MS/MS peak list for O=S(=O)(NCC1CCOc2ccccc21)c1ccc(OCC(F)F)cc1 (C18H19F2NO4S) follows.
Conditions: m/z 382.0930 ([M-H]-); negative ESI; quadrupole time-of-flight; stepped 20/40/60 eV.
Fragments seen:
382.092/100
236.020/50
171.001/15
133.067/12
107.038/11
221.008/10
157.047/9
92.027/3
